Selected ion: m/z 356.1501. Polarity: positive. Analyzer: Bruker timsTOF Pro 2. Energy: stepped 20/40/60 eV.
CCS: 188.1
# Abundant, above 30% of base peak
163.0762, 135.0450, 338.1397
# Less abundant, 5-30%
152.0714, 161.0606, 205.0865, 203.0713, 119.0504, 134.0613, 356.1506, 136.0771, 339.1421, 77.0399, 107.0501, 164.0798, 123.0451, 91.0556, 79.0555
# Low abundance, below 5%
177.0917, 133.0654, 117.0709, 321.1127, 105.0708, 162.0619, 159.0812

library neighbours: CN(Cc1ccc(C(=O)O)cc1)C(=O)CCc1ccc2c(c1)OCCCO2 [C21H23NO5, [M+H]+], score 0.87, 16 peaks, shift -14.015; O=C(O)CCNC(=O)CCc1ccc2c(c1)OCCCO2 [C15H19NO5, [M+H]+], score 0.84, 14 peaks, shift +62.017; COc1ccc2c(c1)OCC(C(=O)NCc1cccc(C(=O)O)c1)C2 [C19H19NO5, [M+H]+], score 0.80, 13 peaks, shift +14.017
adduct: [M+H]+
formula: C20H21NO5
fragments: 338.1397 C20H20NO4+; 205.0865 C12H13O3+; 203.0713 C12H11O3+; 163.0762 C10H11O2+; 161.0606 C10H9O2+; 152.0714 C8H10NO2+; 135.0450 C8H7O2+; 119.0504 C8H7O+
neutral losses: H2O (water) to 338.1397
rdbe: 11
smiles: O=C(CCc1ccc2c(c1)OCCCO2)NCc1cccc(C(=O)O)c1
